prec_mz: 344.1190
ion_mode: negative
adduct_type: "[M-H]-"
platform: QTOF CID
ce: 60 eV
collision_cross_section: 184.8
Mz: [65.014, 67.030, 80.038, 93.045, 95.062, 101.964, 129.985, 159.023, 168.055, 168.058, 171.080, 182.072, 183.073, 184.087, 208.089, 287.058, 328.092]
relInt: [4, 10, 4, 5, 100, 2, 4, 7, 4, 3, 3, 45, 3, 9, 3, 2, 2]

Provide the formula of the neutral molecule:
C16H19N5O2S
Which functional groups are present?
sulfonamide; benzene ring; pyrazole
Structure, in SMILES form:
CCn1cc(S(=O)(=O)Nc2cc(-c3ccccc3C)nn2C)cn1
